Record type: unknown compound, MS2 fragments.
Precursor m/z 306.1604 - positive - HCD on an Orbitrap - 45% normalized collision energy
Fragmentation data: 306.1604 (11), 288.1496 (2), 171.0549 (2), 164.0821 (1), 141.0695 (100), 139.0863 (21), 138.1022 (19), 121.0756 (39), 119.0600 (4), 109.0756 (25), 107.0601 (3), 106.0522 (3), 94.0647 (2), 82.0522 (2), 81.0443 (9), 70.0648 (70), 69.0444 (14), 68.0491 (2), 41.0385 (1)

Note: [M+H]+ assumed; M = 306.1604 - 1.0073 = 305.1531 Da.
Against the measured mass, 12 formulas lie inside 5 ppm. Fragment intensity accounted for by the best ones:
C19H19N3O +1.0 ppm, 100%
C9H17F2N9O +2.3 ppm, 99%
C16H20FN3O2 -2.7 ppm, 100%
C9H20FN9S -5.0 ppm, 92%
Candidate C19H19N3O preferred (+1.0 ppm, RDBE 12); candidates such as C16H20FN3O2 achieve the same coverage only with more heteroatom kinds.
Proposed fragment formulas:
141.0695 C11H9+, loss of C8H11N3O
138.1022 C7H12N3+, loss of C12H8O
121.0756 C7H9N2+, loss of C12H11NO
109.0756 C6H9N2+, loss of C13H11NO
81.0443 C4H5N2+, loss of C15H15NO
70.0648 C4H8N+, loss of C15H12N2O
69.0444 C3H5N2+, loss of C16H15NO
Substructure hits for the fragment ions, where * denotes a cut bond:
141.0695 *Cc1cccc2ccccc12
138.1022 *N1CC(Cn2ccnc2)C1
121.0756 *CC(C*)Cn1ccnc1
81.0443 *Cn1ccnc1
Thus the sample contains 1-{3-[(1H-imidazol-1-yl)methyl]azetidin-1-yl}-2-(naphthalen-1-yl)ethan-1-one (C19H19N3O), drawn as O=C(Cc1cccc2ccccc12)N1CC(Cn2ccnc2)C1.
